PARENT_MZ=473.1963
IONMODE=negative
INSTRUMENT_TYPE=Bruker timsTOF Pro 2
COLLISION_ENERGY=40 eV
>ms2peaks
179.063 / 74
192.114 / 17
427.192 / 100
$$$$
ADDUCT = [M+HCOO]-
FORMULA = C23H29ClN4O2
FRAGMENTS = 427.192 C23H28ClN4O2-, 192.114 C10H14N3O-, 179.063 C11H12Cl-
SMILES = CN1C(=O)CCC(C(=O)NCC2(c3cccc(Cl)c3)CCCC2)C1c1cnn(C)c1
